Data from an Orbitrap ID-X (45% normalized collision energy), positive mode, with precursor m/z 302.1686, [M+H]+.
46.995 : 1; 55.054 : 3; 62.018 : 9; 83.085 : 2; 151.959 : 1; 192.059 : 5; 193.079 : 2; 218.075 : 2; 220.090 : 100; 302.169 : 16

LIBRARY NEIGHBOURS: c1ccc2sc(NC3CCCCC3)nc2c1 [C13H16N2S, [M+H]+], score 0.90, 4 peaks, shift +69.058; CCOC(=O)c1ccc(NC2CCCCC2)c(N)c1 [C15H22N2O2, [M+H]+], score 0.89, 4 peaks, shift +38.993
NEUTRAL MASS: 301.1613
FORMULA: C17H23N3S
FRAGMENTS: 220.090 C11H14N3S+; 192.059 C9H10N3S+
RDBE: 8
SMILES: C1CCCCC1N(C)c1ncnc2sc3c(c12)CCCC3
NAME: GNF-Pf-4654
